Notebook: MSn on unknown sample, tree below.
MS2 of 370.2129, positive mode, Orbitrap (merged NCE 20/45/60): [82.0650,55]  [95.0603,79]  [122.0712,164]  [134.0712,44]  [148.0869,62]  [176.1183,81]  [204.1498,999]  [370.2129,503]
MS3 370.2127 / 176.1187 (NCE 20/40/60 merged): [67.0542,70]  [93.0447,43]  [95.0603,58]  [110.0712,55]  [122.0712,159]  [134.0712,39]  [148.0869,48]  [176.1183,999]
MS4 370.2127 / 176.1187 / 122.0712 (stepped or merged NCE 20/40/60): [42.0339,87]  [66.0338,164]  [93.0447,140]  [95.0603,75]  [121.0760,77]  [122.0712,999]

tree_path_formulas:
C21H28N3O3+, minus C11H14O3 gives C10H14N3+, minus C4H6 gives C6H8N3+
Adduct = [M+H]+
Formula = C21H27N3O3
Smiles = CCOC(=O)c1ccc(OCCC2CCN(c3ccc(C)nn3)CC2)cc1
Name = Pirodavir
